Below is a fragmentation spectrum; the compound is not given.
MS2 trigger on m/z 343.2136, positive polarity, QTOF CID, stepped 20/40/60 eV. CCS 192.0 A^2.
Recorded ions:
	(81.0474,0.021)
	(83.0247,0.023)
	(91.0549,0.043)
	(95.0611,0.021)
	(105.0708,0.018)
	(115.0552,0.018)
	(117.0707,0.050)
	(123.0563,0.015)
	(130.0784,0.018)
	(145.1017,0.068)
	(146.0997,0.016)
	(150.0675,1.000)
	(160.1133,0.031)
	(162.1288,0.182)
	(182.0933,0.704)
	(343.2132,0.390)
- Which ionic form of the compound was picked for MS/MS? [M+H]+
- Monoisotopic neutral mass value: 342.2056
- Proposed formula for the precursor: C19H27N4O2+
- Give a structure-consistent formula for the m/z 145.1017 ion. C11H13+
- Which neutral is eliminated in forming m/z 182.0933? C11H15N
- Diagnostic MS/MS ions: 91.0549 = benzyl/tropylium
- What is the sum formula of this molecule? C19H26N4O2
- Ring/double-bond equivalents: 9
- Predicted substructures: methoxy; urea; benzene ring; pyrrolidine; pyrazole
- Structural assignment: COCCc1cc(NC(=O)N2CCC(c3ccccc3)C2C)n(C)n1
